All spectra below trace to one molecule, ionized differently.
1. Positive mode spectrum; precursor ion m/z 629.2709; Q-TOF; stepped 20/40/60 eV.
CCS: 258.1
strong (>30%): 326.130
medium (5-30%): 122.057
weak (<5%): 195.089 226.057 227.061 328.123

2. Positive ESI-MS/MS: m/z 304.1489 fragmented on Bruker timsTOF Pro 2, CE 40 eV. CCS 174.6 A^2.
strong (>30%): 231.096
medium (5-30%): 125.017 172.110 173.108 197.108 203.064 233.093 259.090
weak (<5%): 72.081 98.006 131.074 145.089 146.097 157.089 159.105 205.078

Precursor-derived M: 303.1408 from 629.2709 as [2M+Na]+; 303.1416 from 304.1489 as [M+H]+.
{"formula": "C16H21N3OS", "fragments": "from the [2M+Na]+ precursor, 326.130 C16H21N3NaOS+, 195.089 C11H12N2Na+, 122.057 C5H9NNaO+", "smiles": "Cc1cc(C)cc(-n2ccnc2SC(C)C(=O)N(C)C)c1"}
